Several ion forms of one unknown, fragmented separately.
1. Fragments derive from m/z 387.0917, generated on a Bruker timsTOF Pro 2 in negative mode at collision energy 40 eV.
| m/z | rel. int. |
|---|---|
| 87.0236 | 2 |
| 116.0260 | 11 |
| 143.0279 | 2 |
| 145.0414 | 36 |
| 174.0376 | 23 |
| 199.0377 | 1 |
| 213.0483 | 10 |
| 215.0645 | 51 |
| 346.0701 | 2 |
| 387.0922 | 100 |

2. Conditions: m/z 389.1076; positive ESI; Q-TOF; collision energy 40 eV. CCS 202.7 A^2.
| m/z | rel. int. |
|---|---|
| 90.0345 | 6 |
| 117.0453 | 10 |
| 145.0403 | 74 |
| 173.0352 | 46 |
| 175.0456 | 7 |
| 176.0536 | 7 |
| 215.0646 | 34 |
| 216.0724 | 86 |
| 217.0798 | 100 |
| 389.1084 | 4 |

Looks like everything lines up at 388.0990 from 387.0917 as [M-H]-, 388.1003 from 389.1076 as [M+H]+ neutral.
{"formula": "C21H16N4O2S", "fragments": "from the [M+H]+ precursor, 217.0798 C12H13N2S+, 216.0724 C12H12N2S+, 215.0646 C12H11N2S+, 173.0352 C9H5N2O2+, 145.0403 C8H5N2O+", "smiles": "Cc1nc(-c2ccc3c(c2)CCN3C(=O)c2n[nH]c(=O)c3ccccc23)cs1"}
